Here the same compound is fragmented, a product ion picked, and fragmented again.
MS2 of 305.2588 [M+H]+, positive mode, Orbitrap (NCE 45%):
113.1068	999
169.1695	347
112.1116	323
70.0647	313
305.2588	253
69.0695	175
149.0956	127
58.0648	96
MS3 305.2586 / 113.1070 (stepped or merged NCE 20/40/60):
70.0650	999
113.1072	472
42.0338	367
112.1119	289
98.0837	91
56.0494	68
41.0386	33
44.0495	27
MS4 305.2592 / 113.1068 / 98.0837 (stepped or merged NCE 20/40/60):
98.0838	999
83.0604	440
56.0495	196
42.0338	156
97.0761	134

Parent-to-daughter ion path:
C19H33N2O+, minus C13H20O gives C6H13N2+, minus CH3 gives C5H10N2+
Question: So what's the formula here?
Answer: C19H32N2O
Question: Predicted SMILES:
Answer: Cc1ccc(C)c(OCCCCCN2CCN(C)CC2)c1C
